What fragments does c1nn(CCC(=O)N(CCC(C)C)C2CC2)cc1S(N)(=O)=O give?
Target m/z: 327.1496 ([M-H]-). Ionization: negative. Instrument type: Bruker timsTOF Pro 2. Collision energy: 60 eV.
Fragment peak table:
77.966 100
146.004 13
67.031 9
118.993 6
78.974 5
Ion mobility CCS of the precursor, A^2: 174.4
